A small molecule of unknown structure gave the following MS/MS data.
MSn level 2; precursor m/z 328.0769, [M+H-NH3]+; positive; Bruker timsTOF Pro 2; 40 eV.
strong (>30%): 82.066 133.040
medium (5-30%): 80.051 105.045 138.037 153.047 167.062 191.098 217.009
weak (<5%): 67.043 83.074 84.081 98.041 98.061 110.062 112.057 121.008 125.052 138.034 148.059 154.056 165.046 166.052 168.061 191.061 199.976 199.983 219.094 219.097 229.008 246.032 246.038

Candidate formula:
C13H17FN4O4S
Substructure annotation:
amide, sulfonamide, benzene ring, piperidine, aryl fluoride
Compound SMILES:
C1CC(C(=O)Nc2ccc(F)c(C(N)=O)c2)CCN1S(N)(=O)=O
